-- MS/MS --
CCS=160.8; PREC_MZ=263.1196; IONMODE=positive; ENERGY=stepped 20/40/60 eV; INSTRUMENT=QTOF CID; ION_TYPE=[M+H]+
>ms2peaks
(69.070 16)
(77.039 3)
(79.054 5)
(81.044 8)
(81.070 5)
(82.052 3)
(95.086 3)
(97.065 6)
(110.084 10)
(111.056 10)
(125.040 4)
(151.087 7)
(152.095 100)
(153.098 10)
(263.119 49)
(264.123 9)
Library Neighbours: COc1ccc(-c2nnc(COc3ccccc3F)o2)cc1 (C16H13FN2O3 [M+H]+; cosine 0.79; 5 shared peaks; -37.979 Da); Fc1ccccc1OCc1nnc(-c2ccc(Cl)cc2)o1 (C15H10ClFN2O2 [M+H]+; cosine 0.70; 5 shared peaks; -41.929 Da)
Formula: C14H15FN2O2
Smiles: Fc1ccccc1OCc1nnc(C2CCCC2)o1
